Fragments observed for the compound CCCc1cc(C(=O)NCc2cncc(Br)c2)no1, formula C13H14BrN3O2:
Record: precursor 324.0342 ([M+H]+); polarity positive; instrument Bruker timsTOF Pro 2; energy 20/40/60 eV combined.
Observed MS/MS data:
    Mz 90.0345 Int 6
    Mz 91.0422 Int 12
    Mz 92.0498 Int 9
    Mz 142.9497 Int 12
    Mz 156.9531 Int 5
    Mz 169.9607 Int 100
    Mz 170.9682 Int 61
    Mz 210.9873 Int 7
    Mz 212.9666 Int 60
    Mz 324.0347 Int 96
Collision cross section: 174.7
